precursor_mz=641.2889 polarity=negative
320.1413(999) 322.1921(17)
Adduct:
[2M-H]-
exact_mass_neutral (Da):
321.1477
Which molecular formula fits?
C19H19N3O2
Give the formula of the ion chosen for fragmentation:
C38H37N6O4-
Note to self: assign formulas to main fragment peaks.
320.1413 C19H18N3O2-
Which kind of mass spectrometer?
Bruker timsTOF Pro 2
Energy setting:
20 eV
CCS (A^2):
250.0
